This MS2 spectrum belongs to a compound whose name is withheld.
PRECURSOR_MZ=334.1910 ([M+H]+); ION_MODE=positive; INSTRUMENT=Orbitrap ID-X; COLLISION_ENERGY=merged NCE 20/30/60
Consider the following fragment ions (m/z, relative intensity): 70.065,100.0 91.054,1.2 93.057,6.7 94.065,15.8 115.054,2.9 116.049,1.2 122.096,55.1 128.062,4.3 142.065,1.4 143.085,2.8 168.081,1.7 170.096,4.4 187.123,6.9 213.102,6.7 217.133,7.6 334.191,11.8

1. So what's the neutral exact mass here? 333.1841
2. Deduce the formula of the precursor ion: C21H24N3O+
3. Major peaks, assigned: 217.133 C13H17N2O+, 213.102 C13H13N2O+, 187.123 C12H15N2+, 170.096 C12H12N+, 122.096 C8H12N+, 94.065 C6H8N+, 93.057 C6H7N+, 70.065 C4H8N+
4. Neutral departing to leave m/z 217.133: C8H7N
5. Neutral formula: C21H23N3O
6. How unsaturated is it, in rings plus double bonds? 12
7. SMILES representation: CCc1ccc(NC(=O)N2CCCC2C(C#N)c2ccccc2)cc1
